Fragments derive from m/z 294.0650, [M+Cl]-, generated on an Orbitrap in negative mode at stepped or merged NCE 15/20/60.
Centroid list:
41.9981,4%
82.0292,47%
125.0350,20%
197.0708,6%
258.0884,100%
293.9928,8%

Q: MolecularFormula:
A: C13H13N3O3
Q: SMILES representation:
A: CC(=O)c1c(N)n(Cc2ccccc2)c(=O)[nH]c1=O
